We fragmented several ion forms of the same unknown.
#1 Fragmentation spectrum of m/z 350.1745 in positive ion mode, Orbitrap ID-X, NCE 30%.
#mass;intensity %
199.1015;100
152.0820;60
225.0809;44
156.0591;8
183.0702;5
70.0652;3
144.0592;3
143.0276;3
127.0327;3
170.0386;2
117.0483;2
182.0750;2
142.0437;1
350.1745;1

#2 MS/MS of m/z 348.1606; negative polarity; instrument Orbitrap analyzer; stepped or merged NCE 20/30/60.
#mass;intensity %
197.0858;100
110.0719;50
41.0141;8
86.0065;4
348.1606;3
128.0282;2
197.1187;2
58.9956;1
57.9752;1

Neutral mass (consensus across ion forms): 349.1672 from 350.1745 as [M+H]+; 349.1679 from 348.1606 as [M-H]-
Q: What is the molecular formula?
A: C15H23N7OS
Q: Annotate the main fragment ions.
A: from the [M-H]- precursor, 197.0858 C8H13N4S-, 110.0719 C5H8N3-, 41.0141 CHN2-
Q: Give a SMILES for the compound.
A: s1nc(CC)nc1N1CCN(C(=O)Nc2cn(C)nc2CC)CC1
